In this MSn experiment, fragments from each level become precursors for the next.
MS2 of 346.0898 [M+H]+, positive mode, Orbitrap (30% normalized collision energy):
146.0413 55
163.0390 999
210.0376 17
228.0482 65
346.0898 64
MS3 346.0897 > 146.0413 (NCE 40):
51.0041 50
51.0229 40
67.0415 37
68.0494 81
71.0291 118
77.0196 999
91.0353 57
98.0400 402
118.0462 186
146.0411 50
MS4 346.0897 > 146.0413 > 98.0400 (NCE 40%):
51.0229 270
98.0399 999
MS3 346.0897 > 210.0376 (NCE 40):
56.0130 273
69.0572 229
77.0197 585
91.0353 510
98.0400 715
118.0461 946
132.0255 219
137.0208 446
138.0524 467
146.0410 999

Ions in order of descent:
C15H15F3NO5+ -(C9H9FO4)-> C6H6F2NO+ -(CHFO)-> C5H5FN+
C15H15F3NO5+ -(C8H8O2)-> C7H7F3NO3+
- MolecularFormula: C15H14F3NO5
- Which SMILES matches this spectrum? O=C(c1ccc2c(c1)OCCO2)N1CCC(C(=O)O)(C(F)(F)F)C1
